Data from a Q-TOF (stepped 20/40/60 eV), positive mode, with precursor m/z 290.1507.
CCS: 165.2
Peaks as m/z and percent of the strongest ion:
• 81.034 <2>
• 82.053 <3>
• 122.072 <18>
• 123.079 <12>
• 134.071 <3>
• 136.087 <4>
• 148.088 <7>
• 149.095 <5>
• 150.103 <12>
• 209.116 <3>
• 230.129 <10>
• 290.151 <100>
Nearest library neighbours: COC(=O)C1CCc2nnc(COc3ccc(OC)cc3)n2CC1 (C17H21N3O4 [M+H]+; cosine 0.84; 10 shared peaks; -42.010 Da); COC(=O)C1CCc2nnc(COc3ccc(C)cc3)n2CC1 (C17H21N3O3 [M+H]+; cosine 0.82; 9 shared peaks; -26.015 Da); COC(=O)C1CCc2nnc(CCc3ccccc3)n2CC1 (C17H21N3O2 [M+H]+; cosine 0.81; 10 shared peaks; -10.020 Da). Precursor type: [M+H]+. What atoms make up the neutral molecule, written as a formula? C15H19N3O3. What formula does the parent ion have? C15H20N3O3+. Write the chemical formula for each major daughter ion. 230.129 C13H16N3O+; 150.103 C8H12N3+; 148.088 C8H10N3+; 136.087 C7H10N3+; 134.071 C7H8N3+; 122.072 C6H8N3+. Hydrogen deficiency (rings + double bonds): 8. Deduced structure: COC(=O)C1CCc2nnc(CCc3ccco3)n2CC1. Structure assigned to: methyl 3-[2-(furan-2-yl)ethyl]-5H,6H,7H,8H,9H-[1,2,4]triazolo[4,3-a]azepine-7-carboxylate.
